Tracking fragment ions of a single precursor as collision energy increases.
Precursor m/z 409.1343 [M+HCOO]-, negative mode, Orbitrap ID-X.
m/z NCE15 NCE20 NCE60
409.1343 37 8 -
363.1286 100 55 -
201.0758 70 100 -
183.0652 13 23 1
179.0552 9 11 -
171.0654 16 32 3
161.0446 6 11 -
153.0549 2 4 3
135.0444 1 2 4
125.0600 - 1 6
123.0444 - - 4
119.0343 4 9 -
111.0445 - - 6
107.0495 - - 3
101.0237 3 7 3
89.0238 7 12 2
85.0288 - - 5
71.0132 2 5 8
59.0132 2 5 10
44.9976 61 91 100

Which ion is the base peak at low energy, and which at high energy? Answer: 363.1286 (C15H23O10-) and 44.9976 (CHO2-), respectively.
fragments	363.1286 C15H23O10-; 201.0758 C9H13O5-; 183.0652 C9H11O4-; 179.0552 C6H11O6-; 171.0654 C8H11O4-; 161.0446 C6H9O5-; 89.0238 C3H5O3-; 59.0132 C2H3O2-
formula	C15H24O10
smiles	OCC1OC(OC2OCCC3C(O)C4OC4(CO)C23)C(O)C(O)C1O
name	Dihydrocatalpol
